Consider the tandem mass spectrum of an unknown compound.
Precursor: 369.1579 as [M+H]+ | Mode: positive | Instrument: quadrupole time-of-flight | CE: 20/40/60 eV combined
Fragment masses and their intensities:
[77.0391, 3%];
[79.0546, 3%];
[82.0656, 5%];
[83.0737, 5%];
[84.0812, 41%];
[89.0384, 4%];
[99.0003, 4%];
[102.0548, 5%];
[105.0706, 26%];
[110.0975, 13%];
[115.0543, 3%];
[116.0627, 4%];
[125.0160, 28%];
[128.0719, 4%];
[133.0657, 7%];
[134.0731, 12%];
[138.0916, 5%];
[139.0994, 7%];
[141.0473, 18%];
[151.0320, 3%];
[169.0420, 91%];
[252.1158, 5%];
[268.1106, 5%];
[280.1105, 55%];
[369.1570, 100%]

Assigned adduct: [M+H]+. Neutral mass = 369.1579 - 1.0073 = 368.1506 Da.
Of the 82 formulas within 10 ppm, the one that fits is C18H25ClN2O4 (+0.9 ppm, RDBE 7).
Main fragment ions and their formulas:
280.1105 C15H19ClNO2+, loss of C3H7NO2
169.0420 C9H10ClO+, loss of C9H16N2O3
141.0473 C8H10Cl+, loss of C10H16N2O4
125.0160 C7H6Cl+, loss of C11H20N2O4; chlorobenzyl
110.0975 C7H12N+, loss of C11H14ClNO4
105.0706 C8H9+, loss of C10H17ClN2O4
84.0812 C5H10N+, loss of C13H16ClNO4; tetrahydropyridinium (piperidine type)
Annotation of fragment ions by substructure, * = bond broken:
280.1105 *C1CCN(C(=O)C(C)Oc2cc(C)ccc2Cl)CC1
169.0420 *C(C)Oc1cc(C)ccc1Cl
125.0160 *c1cc(C)ccc1Cl
84.0812 *C1CCN(*)CC1
Pretty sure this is Cc1ccc(Cl)c(OC(C)C(=O)N2CCC(N(C)CC(=O)O)CC2)c1 - formula checks out as C18H25ClN2O4.
